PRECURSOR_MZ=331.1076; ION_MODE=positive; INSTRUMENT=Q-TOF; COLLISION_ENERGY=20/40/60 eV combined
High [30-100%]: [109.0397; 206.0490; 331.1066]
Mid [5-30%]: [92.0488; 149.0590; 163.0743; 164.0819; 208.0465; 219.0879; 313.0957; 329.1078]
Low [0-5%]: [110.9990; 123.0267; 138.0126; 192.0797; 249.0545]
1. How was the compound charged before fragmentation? [M+H]+
2. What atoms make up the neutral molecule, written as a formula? C15H15ClN6O
3. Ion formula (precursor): C15H16ClN6O+
4. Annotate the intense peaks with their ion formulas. 313.0957 C15H14ClN6+; 249.0545 C11H10ClN4O+; 206.0490 C10H9ClN3+; 109.0397 C5H5N2O+
5. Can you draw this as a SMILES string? Cn1nccc1C(=O)NCCc1nc(-c2ccc(Cl)cc2)n[nH]1
6. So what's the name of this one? N-{2-[3-(4-chlorophenyl)-1H-1,2,4-triazol-5-yl]ethyl}-1-methyl-1H-pyrazole-5-carboxamide
